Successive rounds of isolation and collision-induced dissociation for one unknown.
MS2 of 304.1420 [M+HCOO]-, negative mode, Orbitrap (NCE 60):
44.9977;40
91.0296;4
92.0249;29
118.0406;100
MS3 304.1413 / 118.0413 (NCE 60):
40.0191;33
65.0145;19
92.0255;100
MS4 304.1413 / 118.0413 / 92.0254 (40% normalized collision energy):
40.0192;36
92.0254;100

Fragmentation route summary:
C14H18N5O3-, minus C8H14N2O3 gives C6H4N3-, minus C2H2 gives C4H2N3-
{"formula": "C13H17N5O", "smiles": "CC1NCCCC1NC(=O)c1cnc2nccn2c1"}
